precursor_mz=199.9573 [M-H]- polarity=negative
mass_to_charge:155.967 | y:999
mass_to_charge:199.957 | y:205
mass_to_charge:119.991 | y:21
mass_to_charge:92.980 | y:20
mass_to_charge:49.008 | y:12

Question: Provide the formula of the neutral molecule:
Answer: C7H4ClNO2S
Question: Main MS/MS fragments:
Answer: 155.967 C6H3ClNS-
Question: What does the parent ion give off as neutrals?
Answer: CO2 (carbon dioxide) to 155.967
Question: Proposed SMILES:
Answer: O=C(O)c1cc2cc(Cl)sc2[nH]1
Question: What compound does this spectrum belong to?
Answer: 2-Chloro-6H-thieno[2,3-b]pyrrole-5-carboxylic acid
Question: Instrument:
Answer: Orbitrap ID-X, MSn scans merged into one pseudo-MS2
Question: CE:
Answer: stepped or merged NCE 20/30/40/60
